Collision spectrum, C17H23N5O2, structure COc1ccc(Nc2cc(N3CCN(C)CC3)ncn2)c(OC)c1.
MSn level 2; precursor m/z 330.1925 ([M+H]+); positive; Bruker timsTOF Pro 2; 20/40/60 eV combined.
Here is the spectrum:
mz,intensity
79.0565,10
103.0586,55
123.0531,10
127.0102,10
138.0668,11
151.0857,15
189.0684,17
212.0862,13
216.0784,13
216.0968,9
222.1249,11
245.1030,44
247.1154,11
259.1194,11
273.1378,12
330.1923,100
CCS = 184.1
